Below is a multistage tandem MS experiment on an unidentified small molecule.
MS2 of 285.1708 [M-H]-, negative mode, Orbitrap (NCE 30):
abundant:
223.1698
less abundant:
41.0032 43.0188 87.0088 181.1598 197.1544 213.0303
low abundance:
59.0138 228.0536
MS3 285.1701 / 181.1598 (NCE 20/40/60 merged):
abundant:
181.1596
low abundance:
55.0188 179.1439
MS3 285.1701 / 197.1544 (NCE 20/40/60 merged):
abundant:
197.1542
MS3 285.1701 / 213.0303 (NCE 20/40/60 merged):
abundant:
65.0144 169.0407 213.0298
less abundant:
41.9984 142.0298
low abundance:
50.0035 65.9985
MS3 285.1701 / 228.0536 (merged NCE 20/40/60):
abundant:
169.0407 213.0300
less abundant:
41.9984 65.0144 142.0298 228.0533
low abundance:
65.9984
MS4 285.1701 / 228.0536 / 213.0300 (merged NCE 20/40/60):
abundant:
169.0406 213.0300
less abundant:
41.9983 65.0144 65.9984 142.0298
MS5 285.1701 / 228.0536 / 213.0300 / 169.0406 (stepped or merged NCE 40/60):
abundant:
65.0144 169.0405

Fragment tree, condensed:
C15H25O5-, minus C3H4O4 gives C12H21O-
C15H25O5-, minus C3H4O3 gives C12H21O2-
1. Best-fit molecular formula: C15H26O5
2. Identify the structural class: Lipids and lipid-like molecules > Fatty Acyls > Fatty acids and conjugates
3. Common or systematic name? 2-Dec-9-enyl-3-hydroxypentanedioic acid
4. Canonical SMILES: C(CCCCCCC=C)CC(C(=O)O)C(O)CC(=O)O
